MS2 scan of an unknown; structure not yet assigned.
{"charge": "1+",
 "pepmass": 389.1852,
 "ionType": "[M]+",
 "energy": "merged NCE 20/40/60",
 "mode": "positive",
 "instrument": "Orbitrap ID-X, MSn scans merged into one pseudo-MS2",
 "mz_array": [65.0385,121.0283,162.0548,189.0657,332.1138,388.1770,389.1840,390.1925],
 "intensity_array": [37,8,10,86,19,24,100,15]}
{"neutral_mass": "389.1852", "precursor_ion": "C22H23N5O2+", "fragments": "388.1770 C22H22N5O2+; 332.1138 C18H14N5O2+; 121.0283 C7H5O2+; 65.0385 C5H5+", "formula": "C22H23N5O2", "rdbe": "14", "groups": "carboxylic acid; aniline nitrogen; benzene ring; piperidine; pyrimidine", "smiles": "O=C(O)c1cccc(Nc2ccnc(Nc3ccc(N4CCCCC4)cc3)n2)c1"}
